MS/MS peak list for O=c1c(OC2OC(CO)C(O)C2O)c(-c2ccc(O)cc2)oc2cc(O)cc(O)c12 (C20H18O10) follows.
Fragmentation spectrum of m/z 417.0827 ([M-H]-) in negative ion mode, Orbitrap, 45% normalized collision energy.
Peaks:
227.0338 ; intensité 14 / 229.0494 ; intensité 4 / 255.0287 ; intensité 35 "C14H7O5-" / 256.0365 ; intensité 8 "C14H8O5-" / 257.0444 ; intensité 4 "C14H9O5-" / 284.0313 ; intensité 100 "C15H8O6-" / 285.0392 ; intensité 45 "C15H9O6-"
